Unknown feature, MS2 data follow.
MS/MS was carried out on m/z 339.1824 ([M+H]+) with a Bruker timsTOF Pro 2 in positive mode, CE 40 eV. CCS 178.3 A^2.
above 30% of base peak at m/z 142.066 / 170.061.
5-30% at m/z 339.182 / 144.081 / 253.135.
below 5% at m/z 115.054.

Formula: C19H22N4O2
Smiles: Cc1cc(C(=O)N2CCCC(N3CCNC3=O)C2)c2ccccc2n1
